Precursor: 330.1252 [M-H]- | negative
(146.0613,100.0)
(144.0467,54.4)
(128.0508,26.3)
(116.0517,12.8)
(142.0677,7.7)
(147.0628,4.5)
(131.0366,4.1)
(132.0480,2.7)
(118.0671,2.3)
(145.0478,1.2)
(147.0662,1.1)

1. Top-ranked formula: C20H17N3O2
2. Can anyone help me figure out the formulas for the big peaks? 146.0613 C9H8NO-; 144.0467 C9H6NO-; 142.0677 C10H8N-; 128.0508 C9H6N-; 116.0517 C8H6N-
3. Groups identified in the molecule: amide, lactam, benzene ring, pyridine
4. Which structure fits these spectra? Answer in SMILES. O=C1CC(C(=O)NCc2ccnc3ccccc23)c2ccccc2N1
5. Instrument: Bruker timsTOF Pro 2
6. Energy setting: 40 eV
7. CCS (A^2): 180.4
